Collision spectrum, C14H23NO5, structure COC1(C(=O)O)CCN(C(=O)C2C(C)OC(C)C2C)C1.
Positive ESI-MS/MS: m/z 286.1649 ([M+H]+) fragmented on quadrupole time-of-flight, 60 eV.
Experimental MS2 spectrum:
ABUNDANT: 67.055 68.051 79.054 97.066 100.076
LESS ABUNDANT: 66.035 69.034 72.044 73.066 77.038 85.017 86.059 95.087 97.030 100.040 106.064 107.085 110.062 140.072
CCS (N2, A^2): 163.2
